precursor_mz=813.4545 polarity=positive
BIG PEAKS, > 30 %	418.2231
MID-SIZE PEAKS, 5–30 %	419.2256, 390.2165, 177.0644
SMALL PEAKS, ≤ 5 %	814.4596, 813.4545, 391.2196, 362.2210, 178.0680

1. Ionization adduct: [2M+Na]+
2. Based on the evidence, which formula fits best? C22H29N5O2
3. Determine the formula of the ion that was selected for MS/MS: C44H58N10NaO4+
4. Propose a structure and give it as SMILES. CN(C)C(=O)Cn1cc(C(=O)N2CCCC3(CCCCc4ccccc43)C2)nn1
5. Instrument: Bruker timsTOF Pro 2
6. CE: 20/40/60 eV combined
7. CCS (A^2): 287.4
